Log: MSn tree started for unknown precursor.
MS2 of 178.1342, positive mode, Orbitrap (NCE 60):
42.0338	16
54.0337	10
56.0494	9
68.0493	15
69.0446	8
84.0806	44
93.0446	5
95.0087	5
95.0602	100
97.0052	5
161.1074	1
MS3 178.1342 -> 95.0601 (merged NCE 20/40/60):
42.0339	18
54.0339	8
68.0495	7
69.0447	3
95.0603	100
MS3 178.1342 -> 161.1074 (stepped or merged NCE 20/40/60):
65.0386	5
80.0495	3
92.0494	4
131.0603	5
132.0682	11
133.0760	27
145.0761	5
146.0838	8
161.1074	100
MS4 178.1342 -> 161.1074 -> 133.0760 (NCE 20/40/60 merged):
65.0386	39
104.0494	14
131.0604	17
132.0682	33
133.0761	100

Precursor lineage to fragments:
C10H16N3+ -(C5H9N)-> C5H7N2+
C10H16N3+ -(H3N)-> C10H13N2+ -(C2H4)-> C8H9N2+
Adduct: [M+H]+
Formula: C10H15N3
Class: Amines
Smiles: Cc1nccnc1N1CCCCC1
Name: Modaline
